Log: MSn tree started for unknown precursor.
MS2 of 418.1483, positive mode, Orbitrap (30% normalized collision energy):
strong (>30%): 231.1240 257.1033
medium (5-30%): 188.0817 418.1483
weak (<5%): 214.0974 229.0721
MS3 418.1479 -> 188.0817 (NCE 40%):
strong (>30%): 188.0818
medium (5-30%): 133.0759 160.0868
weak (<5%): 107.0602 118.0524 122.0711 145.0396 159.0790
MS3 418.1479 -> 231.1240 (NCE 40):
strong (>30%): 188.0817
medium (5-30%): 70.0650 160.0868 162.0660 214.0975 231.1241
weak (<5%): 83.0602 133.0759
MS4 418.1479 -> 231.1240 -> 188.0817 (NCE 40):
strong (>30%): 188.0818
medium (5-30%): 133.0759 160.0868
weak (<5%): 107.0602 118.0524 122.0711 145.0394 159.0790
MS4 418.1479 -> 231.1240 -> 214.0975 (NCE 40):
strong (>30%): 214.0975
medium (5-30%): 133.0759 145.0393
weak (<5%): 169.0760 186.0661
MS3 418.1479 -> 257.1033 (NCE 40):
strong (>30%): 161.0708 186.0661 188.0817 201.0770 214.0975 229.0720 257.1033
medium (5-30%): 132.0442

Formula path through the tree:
C20H19F3N5O2+ -(C10H9F3N2O)-> C10H10N3O+
C20H19F3N5O2+ -(C8H4F3NO)-> C12H15N4O+ -(C2H5N)-> C10H10N3O+
C20H19F3N5O2+ -(C8H4F3NO)-> C12H15N4O+ -(H3N)-> C12H12N3O+
C20H19F3N5O2+ -(C7H6F3N)-> C13H13N4O2+
adduct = [M+H]+
formula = C20H18F3N5O2
smiles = O=C(Nc1ccc(C(F)(F)F)cc1)N1CCN(c2ccc(-c3ccco3)nn2)CC1
